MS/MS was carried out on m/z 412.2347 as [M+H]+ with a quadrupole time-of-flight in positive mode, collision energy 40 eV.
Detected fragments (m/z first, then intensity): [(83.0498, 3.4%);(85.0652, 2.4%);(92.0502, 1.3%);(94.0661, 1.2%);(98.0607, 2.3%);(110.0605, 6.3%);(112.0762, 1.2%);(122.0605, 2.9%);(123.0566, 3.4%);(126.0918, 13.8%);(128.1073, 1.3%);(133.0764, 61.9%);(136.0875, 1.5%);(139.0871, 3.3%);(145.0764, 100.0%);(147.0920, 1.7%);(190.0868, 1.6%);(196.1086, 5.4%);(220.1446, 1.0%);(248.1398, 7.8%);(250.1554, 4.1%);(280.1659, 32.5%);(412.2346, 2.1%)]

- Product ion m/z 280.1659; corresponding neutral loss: C8H8N2
- Which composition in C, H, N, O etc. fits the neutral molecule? C22H29N5O3
- Proposed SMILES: COC1(c2nc(C3CCOCC3)no2)CCN(Cc2cnc3c(C)cccn23)CC1
